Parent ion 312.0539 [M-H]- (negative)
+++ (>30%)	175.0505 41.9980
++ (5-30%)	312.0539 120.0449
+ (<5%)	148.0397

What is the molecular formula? C16H12ClN3O2. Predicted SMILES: c1cc(Cl)ccc1-c1noc(CNC(=O)c2ccccc2)n1. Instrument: Orbitrap ID-X. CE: 15% (normalized).
